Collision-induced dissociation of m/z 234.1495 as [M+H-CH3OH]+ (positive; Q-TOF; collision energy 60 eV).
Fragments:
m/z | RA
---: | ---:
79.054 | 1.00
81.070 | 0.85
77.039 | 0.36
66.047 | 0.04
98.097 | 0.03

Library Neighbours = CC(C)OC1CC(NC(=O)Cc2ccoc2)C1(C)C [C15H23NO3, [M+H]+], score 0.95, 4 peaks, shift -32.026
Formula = C15H23NO3
Fragments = 81.070 C6H9+; 79.054 C6H7+; 77.039 C6H5+
Smiles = COC(=O)C1(CNC(=O)C2CC=CCC2)CCCC1
